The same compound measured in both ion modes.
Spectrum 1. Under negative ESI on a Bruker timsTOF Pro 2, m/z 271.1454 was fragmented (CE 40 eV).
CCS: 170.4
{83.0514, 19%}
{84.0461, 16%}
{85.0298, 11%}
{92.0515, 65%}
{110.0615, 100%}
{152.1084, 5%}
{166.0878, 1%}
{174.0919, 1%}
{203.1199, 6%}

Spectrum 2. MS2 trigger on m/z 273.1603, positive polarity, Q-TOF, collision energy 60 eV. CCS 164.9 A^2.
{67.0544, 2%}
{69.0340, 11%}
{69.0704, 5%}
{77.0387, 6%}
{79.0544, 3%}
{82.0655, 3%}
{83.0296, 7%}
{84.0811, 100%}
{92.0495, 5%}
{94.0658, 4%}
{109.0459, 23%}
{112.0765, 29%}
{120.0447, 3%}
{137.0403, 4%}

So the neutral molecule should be 272.1527 from 271.1454 as [M-H]-, 272.1530 from 273.1603 as [M+H]+.
Chemical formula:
C16H20N2O2
Top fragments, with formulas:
from the [M+H]+ precursor, 112.0765 C6H10NO+, 92.0495 C6H6N+, 84.0811 C5H10N+, 77.0387 C6H5+, 69.0340 C4H5O+
Proposed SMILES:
O=C(Nc1ccccc1)C1CCN(C(=O)C2CC2)CC1
Which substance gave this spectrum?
1-cyclopropanecarbonyl-N-phenylpiperidine-4-carboxamide
